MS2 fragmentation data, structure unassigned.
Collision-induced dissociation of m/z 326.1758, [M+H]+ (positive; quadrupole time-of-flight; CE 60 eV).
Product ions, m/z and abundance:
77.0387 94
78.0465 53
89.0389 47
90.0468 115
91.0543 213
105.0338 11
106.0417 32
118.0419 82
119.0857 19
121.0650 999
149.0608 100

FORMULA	C20H23NO3
SMILES	COC(=O)c1ccc(CN(C)C(=O)C(C)(C)c2ccccc2)cc1
